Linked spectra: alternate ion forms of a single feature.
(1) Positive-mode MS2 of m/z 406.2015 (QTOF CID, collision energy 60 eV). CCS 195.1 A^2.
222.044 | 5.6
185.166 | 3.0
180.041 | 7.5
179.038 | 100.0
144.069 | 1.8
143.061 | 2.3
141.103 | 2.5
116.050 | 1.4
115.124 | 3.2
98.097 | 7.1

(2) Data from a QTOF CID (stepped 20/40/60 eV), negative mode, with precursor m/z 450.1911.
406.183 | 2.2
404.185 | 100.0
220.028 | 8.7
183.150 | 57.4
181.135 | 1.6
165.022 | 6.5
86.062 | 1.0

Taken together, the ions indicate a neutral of 405.1942 from 406.2015 as [M+H]+, 405.1929 from 450.1911 as [M+HCOO]-.
Formula	C20H28ClN5O2
Fragments	from the [M+HCOO]- precursor, 404.185 C20H27ClN5O2-; 220.028 C10H7ClN3O-; 183.150 C10H19N2O-; 165.022 C8H6ClN2-
Smiles	CCCC(=O)NCC1CCCN(C(=O)NCc2nc3cccc(Cl)c3n2C)C1
